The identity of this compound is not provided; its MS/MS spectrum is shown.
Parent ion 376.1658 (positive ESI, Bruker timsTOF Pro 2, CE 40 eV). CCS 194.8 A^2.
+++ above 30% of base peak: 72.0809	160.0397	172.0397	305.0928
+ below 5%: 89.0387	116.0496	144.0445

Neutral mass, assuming [M+H]+: 376.1658 - 1.0073 = 375.1585 Da.
A 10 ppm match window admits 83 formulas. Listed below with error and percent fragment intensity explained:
C22H21N3O3 +0.6 ppm, 100%
C15H21N9OS -1.2 ppm, 100%
C17H22ClN7O +2.9 ppm, 100%
C16H22N7O2P +3.4 ppm, 100%
C20H26NO4P -3.8 ppm, 100%
Tie-break: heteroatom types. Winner C22H21N3O3 (+0.6 ppm, RDBE 14); runner-up C15H21N9OS needs more element kinds.
Peak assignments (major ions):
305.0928 C18H13N2O3+, loss of pyrrolidine (C4H9N)
172.0397 C10H6NO2+, loss of C12H16N2O
160.0397 C9H6NO2+, loss of C13H16N2O
144.0445 C9H6NO+, loss of C13H16N2O2
72.0809 C4H10N+, loss of C18H12N2O3
Formula C22H21N3O3 - structure Cc1cccc(NC(=O)c2ccc(-c3cnco3)cc2)c1C(=O)N1CCCC1.
